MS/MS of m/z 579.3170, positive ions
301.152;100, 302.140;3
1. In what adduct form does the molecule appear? [2M+Na]+
2. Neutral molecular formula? C15H22N2O3
3. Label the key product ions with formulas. 301.152 C15H22N2NaO3+
4. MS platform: Bruker timsTOF Pro 2
5. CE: 20/40/60 eV combined
6. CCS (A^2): 245.5
